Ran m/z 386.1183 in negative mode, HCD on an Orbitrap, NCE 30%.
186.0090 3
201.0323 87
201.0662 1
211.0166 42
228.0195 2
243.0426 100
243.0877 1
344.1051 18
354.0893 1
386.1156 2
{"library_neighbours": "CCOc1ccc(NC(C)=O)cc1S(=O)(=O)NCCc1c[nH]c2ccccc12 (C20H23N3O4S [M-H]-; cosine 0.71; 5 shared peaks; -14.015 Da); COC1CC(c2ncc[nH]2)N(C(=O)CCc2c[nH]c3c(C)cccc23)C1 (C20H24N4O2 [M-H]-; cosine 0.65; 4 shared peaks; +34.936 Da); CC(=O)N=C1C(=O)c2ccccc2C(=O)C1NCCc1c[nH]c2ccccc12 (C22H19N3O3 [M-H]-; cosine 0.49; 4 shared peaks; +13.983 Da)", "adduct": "[M-H]-", "neutral_mass": "387.1253", "formula": "C19H21N3O4S", "rdbe": "11", "smiles": "COc1ccc(S(=O)(=O)NCCc2c[nH]c3ccccc23)cc1NC(C)=O"}
